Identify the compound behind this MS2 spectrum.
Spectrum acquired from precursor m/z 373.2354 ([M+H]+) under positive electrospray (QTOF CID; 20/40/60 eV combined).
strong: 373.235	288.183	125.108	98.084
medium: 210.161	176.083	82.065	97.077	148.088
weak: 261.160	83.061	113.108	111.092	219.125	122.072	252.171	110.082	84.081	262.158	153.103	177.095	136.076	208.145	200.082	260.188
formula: C19H28N6O2
rdbe: 9
smiles: C1CN(C(C)C(=O)NC2CC2)CCN1Cc1cc(-c2cnn(C)c2C)no1
